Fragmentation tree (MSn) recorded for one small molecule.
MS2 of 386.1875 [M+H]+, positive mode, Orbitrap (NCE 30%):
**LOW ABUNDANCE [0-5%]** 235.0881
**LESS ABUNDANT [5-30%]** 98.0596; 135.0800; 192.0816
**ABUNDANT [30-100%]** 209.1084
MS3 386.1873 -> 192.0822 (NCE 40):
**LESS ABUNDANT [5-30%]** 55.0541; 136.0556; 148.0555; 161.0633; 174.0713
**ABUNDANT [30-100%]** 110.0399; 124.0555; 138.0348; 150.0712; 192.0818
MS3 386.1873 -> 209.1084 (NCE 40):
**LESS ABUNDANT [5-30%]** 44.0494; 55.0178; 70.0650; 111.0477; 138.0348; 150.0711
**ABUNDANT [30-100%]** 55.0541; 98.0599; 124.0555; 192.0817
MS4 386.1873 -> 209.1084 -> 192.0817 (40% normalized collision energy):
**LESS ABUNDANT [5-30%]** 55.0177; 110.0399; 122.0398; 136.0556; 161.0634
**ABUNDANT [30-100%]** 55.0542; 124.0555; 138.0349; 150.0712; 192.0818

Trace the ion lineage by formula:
C21H25FN3O3+ -(C10H14N2O2)-> C11H11FNO+
C21H25FN3O3+ -(C10H11NO2)-> C11H14FN2O+ -(H3N)-> C11H11FNO+
formula: C21H24FN3O3
smiles: C1C(CNC(=O)NCCc2ccc(OC)cc2)CC(=O)N1c1ccc(F)cc1
